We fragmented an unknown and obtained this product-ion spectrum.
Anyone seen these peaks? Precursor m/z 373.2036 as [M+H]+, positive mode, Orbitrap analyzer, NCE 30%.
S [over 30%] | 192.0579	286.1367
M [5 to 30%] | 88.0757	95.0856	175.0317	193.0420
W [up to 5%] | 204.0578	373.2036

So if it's [M+H]+, the molecule itself is 373.2036 - 1.0073 = 372.1963 Da.
Accurate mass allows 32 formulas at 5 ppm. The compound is C17H26F2N4O3 (-2.6 ppm, 6 rings plus double bonds).
Main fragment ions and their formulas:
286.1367 C13H18F2N3O2+, loss of morpholine (C4H9NO)
192.0579 C6H8F2N3O2+, loss of C11H19NO
175.0317 C6H5F2N2O2+, loss of C11H22N2O
95.0856 C7H11+, loss of C10H16F2N4O3
88.0757 C4H10NO+, loss of C13H17F2N3O2
Parts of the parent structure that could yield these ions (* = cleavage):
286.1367 *C1(CNC(=O)c2cc(OC(F)F)n(C)n2)CCCCC1
192.0579 *NC(=O)c1cc(OC(F)F)n(C)n1
175.0317 *C(=O)c1cc(OC(F)F)n(C)n1
95.0856 *CC1(*)CCCCC1
All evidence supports C17H26F2N4O3 with the connectivity Cn1nc(C(=O)NCC2(N3CCOCC3)CCCCC2)cc1OC(F)F.
